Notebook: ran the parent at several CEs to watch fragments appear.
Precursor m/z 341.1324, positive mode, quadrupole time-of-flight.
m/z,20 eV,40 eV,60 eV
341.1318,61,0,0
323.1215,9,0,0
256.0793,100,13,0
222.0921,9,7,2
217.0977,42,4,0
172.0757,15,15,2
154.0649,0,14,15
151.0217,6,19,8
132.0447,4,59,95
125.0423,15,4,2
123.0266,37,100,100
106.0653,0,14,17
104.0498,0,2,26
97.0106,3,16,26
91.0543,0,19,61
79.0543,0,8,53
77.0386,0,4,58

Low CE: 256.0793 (C15H14NOS+) most intense. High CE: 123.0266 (C7H7S+) most intense.
adduct: [M+H]+
fragments: 256.0793 C15H14NOS+, 217.0977 C12H13N2O2+, 172.0757 C11H10NO+, 154.0649 C11H8N+, 151.0217 C8H7OS+, 132.0447 C8H6NO+, 125.0423 C7H9S+, 123.0266 C7H7S+
formula: C19H20N2O2S
smiles: O=C(Nc1cccc(CN2CCCC2=O)c1)c1sccc1C1CC1
